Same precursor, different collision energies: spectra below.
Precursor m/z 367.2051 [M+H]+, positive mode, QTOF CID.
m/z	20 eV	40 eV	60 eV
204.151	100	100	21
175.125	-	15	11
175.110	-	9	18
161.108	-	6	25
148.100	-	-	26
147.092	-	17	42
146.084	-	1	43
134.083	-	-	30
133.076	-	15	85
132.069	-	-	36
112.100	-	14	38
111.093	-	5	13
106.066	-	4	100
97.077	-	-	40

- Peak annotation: 204.151 C12H18N3+, 175.125 C11H15N2+, 161.108 C10H13N2+, 147.092 C9H11N2+, 133.076 C8H9N2+, 112.100 C6H12N2+, 111.093 C6H11N2+, 97.077 C5H9N2+
- what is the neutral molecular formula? C20H23FN6
- Molecular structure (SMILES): CCN1CCN(c2ccc(CNc3ncnc4c(F)cccc34)cn2)CC1
